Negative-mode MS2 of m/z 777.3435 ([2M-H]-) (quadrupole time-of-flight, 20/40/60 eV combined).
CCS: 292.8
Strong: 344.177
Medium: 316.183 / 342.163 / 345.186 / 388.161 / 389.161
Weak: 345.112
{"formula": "C23H23N3O3", "groups": "carboxylic acid, amide, benzene ring, piperidine, pyrazole", "smiles": "Cc1ccnn1-c1ccc(C(=O)N2CCC(C(=O)O)(c3ccccc3)CC2)cc1", "name": "1-[4-(5-methyl-1H-pyrazol-1-yl)benzoyl]-4-phenylpiperidine-4-carboxylic acid"}
